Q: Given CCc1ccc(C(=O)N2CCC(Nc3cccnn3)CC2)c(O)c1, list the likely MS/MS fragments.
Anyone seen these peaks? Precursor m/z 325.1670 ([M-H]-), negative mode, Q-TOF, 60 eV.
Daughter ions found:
strong (>30%): 94.0405 120.0560
medium (5-30%): 106.0416 121.0656 119.0495 177.1140 146.0616 131.0383
weak (<5%): 93.0445
Collision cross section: 204.3
